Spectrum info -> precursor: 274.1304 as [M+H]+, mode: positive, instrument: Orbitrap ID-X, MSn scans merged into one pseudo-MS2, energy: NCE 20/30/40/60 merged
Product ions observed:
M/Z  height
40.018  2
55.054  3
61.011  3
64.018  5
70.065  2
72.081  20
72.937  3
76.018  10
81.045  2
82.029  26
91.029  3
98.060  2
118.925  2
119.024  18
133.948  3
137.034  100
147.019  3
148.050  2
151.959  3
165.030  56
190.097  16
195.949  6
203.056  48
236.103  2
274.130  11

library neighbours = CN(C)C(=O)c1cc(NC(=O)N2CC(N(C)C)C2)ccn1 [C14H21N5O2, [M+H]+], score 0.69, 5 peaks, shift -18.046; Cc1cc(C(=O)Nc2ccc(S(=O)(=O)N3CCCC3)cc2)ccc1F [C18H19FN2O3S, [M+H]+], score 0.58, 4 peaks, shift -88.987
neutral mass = 273.1226
formula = C13H15N5O2
fragments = 203.056 C9H7N4O2+, 190.097 C10H12N3O+, 119.024 C6H3N2O+, 82.029 C4H4NO+, 72.081 C4H10N+
neutral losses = C4H9N (pyrrolidine) to 203.056
smiles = o1nc(C)nc1-c1ccc(NC(=O)N2CCCC2)cn1
